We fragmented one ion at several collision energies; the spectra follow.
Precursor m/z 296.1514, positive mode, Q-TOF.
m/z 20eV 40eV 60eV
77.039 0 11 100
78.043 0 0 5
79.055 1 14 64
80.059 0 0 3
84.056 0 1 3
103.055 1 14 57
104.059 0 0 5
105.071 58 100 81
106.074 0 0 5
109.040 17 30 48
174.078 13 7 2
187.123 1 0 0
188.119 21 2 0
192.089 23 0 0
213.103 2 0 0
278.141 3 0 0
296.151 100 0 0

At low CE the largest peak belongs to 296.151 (C16H18N5O+); by high CE, 77.039 (C6H5+) is largest.
Fragmented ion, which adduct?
[M+H]+
Identify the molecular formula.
C16H17N5O
Which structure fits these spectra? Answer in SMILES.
Cc1cc(C(=O)Nc2ccnn2CCc2ccccc2)[nH]n1
